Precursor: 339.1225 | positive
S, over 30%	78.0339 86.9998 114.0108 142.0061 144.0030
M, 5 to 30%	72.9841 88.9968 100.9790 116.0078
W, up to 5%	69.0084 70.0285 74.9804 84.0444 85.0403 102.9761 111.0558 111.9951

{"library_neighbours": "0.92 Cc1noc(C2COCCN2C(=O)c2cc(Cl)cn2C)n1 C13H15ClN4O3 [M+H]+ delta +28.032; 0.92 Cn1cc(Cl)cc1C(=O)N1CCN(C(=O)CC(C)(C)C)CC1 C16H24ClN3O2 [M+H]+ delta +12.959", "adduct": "[M+H]+", "formula": "C15H19ClN4O3", "smiles": "O=C(c1cc(Cl)cn1C)N1CCOC(c2nnc(C(C)C)o2)C1", "instrument": "Bruker timsTOF Pro 2", "collision_energy": "60 eV", "ccs": "178.3"}
